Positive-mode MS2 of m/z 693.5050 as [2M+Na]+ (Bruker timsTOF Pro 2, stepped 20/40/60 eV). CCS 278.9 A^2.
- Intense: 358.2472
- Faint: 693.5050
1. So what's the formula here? C19H33N3O2
2. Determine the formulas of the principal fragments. 358.2472 C19H33N3NaO2+
